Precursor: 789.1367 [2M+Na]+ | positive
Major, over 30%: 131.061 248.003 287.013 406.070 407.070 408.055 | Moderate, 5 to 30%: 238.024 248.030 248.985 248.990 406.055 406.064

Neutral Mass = 383.0720
Formula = C17H14ClN7S
Smiles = Cn1c(SCc2nnnn2-c2ccccc2)nnc1-c1ccccc1Cl
Instrument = Bruker timsTOF Pro 2
Collision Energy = 60 eV
Ccs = 272.4
